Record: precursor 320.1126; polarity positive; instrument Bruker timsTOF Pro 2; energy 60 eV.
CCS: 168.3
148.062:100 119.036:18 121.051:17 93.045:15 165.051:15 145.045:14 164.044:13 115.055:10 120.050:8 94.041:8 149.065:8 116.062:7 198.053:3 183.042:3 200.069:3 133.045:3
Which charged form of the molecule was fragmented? [M+H]+. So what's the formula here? C15H12F3N5. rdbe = 11. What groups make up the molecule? benzene ring; pyrazole; pyrimidine; trifluoromethyl. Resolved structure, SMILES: FC(F)(F)c1cccc2c1CN(c1ncnc3[nH]ncc13)CC2.
